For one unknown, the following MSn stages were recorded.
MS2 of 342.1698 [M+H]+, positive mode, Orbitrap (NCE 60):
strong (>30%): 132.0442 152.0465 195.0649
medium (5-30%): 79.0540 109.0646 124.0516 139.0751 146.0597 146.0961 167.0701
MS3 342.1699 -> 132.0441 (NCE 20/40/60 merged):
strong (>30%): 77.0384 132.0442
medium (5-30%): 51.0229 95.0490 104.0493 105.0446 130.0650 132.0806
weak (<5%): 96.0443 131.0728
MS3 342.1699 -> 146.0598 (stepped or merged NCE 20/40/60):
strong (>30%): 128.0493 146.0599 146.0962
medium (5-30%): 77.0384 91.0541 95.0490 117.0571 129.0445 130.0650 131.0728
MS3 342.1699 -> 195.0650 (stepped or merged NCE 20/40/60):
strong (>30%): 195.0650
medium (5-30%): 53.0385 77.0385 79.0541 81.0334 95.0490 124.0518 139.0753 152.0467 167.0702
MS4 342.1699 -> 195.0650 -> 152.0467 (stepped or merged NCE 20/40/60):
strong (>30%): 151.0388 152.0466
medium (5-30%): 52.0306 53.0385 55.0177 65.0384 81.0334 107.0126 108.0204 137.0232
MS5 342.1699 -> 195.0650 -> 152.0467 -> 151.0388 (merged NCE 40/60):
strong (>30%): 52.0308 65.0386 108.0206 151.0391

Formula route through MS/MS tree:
C20H24NO4+ -(C12H18O3)-> C8H6NO+
C20H24NO4+ -(C11H16O3)-> C9H8NO+
C20H24NO4+ -(C10H13N)-> C10H11O4+ -(C2H3O)-> C8H8O3+ -(H)-> C8H7O3+
{"formula": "C20H23NO4", "smiles": "COc1cc(C(=O)N2c3ccccc3CCC2C)cc(OC)c1OC"}
